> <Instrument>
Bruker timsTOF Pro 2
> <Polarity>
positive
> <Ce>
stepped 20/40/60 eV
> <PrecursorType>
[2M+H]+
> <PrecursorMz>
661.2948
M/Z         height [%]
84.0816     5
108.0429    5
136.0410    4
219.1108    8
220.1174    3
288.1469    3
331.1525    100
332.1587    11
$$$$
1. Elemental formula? C15H18N6O3
2. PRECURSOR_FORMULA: C30H37N12O6+
3. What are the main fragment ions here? 331.1525 C15H19N6O3+, 108.0429 C6H6NO+, 84.0816 C5H10N+
4. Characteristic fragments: 84.0816 = tetrahydropyridinium (piperidine type)
5. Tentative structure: NC(=O)c1ncn(C2CCCN(C(=O)Cc3cncc(O)c3)C2)n1
